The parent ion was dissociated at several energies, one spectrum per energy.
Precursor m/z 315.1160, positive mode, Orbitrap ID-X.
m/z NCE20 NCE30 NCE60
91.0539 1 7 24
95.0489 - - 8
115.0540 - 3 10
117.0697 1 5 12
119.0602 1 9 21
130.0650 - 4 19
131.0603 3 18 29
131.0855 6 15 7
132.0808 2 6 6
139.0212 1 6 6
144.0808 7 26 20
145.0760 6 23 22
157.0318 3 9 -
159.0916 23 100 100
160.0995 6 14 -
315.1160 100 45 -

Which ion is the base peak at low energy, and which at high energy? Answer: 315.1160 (C17H19N2O2S+) and 159.0916 (C10H11N2+), respectively.
Q: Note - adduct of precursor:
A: [M+H]+
Q: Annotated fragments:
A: 160.0995 C10H12N2+, 159.0916 C10H11N2+, 145.0760 C9H9N2+, 144.0808 C10H10N+, 131.0603 C8H7N2+, 130.0650 C9H8N+, 119.0602 C7H7N2+, 91.0539 C7H7+
Q: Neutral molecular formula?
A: C17H18N2O2S
Q: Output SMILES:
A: Cc1ccc(S(=O)(=O)NN=C(c2ccccc2)C2CC2)cc1
